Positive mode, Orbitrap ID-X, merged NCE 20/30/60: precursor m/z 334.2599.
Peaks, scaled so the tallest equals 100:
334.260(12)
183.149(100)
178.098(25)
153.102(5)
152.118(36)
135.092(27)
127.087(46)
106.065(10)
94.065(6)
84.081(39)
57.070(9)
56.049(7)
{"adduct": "[M+H]+", "formula": "C18H31N5O", "smiles": "CC(C)(C)N1CCC(NC(=O)NCc2cccc(N(C)C)n2)CC1"}
